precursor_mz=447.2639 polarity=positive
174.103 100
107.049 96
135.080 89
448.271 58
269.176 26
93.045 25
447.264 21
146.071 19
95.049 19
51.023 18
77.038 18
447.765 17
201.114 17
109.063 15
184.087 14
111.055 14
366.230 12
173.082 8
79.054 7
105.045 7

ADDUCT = [M]+
NEUTRAL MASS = 447.2634
FORMULA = C26H33N5O2
FRAGMENTS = 269.176 C16H21N4+, 174.103 C10H12N3+, 146.071 C8H8N3+, 135.080 C9H11O+, 107.049 C7H7O+, 95.049 C6H7O+, 93.045 C5H5N2+, 51.023 C4H3+
CLASS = Benzene and substituted derivatives
SMILES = CCOc1ccc(CC(=O)N2CCC3(CC2)Nc2cccnc2N=C3NC2CCCC2)cc1
NAME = 1-[3'-(CYCLOPENTYLAMINO)-1'H-SPIRO[PIPERIDINE-4,2'-PYRIDO[2,3-B]PYRAZIN]-1-YL]-2-(4-ETHOXYPHENYL)ETHAN-1-ONE
INSTRUMENT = Orbitrap ID-X, MSn scans merged into one pseudo-MS2
COLLISION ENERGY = stepped or merged NCE 20/40/45/60
